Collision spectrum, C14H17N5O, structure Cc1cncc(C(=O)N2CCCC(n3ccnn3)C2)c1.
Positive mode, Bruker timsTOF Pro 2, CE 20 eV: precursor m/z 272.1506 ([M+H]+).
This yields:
mz 92.050 abund 5 C6H6N+;
mz 120.045 abund 53 C7H6NO+;
mz 203.118 abund 100 C12H15N2O+;
mz 272.151 abund 22 C14H18N5O+
